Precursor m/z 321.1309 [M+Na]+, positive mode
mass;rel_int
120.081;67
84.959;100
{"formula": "C15H22O6", "instrument": "Orbitrap ID-X", "collision_energy": "NCE 60"}
